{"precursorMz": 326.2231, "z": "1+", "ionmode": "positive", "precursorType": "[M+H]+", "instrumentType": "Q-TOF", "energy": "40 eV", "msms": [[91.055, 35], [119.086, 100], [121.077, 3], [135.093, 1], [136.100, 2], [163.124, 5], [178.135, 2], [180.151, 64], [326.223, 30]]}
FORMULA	C20H27N3O
SMILES	Cn1ccnc1CC1CCCN(C(=O)C(C)(C)c2ccccc2)C1
